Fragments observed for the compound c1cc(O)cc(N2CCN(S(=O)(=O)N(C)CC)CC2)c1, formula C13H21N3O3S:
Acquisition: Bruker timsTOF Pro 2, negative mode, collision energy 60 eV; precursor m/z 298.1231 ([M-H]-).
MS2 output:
Big peaks (over 30%): [120.0452]
Mid-size peaks (5 to 30%): [63.9608; 64.9716; 92.0259]
Ion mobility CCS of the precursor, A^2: 175.7
